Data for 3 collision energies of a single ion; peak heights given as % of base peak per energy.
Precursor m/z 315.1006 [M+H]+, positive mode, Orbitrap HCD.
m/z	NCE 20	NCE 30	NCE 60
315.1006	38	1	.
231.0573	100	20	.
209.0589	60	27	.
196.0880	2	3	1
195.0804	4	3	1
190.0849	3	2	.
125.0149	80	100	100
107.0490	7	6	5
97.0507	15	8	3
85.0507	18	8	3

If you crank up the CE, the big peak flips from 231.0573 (C14H12ClO+) to 125.0149 (C7H6Cl+).
Q: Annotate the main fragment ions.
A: 231.0573 C14H12ClO+, 125.0149 C7H6Cl+, 97.0507 C3H5N4+, 85.0507 C2H5N4+
Q: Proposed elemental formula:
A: C16H15ClN4O
Q: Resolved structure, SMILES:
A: Clc1cccc(COc2ccccc2CNc2ncn[nH]2)c1
